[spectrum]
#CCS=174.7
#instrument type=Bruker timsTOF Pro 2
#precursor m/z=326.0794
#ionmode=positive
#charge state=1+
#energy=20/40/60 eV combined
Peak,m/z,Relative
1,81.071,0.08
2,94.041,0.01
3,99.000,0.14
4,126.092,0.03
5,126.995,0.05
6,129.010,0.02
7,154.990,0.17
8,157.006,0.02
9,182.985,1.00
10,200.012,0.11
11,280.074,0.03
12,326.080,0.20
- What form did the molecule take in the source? [M+H]+
- From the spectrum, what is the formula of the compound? C15H16ClNO5
- Functional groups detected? carboxylic acid; amide; benzene ring; aryl chloride
- Canonical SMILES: O=C(NC1CCC(C(=O)O)CC1)c1cc(Cl)c2c(c1)OCO2
